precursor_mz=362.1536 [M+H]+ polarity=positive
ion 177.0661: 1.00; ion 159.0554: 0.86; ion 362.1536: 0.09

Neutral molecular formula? C18H23N3O3S. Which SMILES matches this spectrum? Cc1nc(C(=O)N2CCS(=O)(=O)C3(CCCCC3)C2)c2ccccn12. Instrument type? Orbitrap ID-X. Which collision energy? 20% (normalized).
